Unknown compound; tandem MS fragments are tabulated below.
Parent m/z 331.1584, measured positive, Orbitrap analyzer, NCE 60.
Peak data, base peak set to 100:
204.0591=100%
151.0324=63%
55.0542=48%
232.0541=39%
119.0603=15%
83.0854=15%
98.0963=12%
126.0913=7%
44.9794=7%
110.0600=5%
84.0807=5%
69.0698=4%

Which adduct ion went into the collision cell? [M+H]+. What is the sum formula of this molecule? C17H22N4OS. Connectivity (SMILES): Cc1ccnc(Nc2nc(C)c(C(=O)N3CCC(C)CC3)s2)c1. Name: 4-METHYL-N-[4-METHYL-5-(4-METHYLPIPERIDINE-1-CARBONYL)-1,3-THIAZOL-2-YL]PYRIDIN-2-AMINE.
